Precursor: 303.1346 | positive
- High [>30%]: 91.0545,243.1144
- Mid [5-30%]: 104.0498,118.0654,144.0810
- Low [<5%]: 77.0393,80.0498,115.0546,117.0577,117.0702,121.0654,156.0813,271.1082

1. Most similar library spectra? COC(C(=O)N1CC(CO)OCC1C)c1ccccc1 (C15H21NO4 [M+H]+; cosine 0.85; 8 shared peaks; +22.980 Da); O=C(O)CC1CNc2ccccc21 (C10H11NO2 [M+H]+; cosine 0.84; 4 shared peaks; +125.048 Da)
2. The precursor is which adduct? [M+H]+
3. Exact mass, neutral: 302.1267
4. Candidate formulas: C9H18N8O2S (-0.1 ppm), C11H21F3N2O2S (-0.9 ppm), C16H18N2O4 (+2.2 ppm), C14H20F2N2OS (+2.9 ppm); 40 CHNOPSFCl formulas within 10 ppm
5. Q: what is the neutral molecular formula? C16H18N2O4
6. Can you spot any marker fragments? 91.0545 = benzyl/tropylium
7. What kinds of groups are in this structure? amide; alcohol; methoxy; benzene ring
8. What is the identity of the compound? 1-{3-[5-(hydroxymethyl)-1,2-oxazol-3-yl]azetidin-1-yl}-2-methoxy-2-phenylethan-1-one
9. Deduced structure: c1ccc(C(OC)C(=O)N2CC(c3cc(CO)on3)C2)cc1
10. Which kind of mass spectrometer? Bruker timsTOF Pro 2
11. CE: stepped 20/40/60 eV
12. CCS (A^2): 249.9
